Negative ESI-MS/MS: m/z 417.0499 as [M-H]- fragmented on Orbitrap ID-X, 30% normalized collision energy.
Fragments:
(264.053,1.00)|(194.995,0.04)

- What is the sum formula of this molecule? C17H15Cl2F3N4O
- Formula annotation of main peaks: 264.053 C10H10ClF3N3-, 194.995 C6H3ClF3N2-
- Assigned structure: O=C(Nc1cccc(Cl)c1)N1CCN(c2ncc(C(F)(F)F)cc2Cl)CC1
- So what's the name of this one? 4-[3-CHLORO-5-(TRIFLUOROMETHYL)PYRIDIN-2-YL]-N-(3-CHLOROPHENYL)PIPERAZINE-1-CARBOXAMIDE
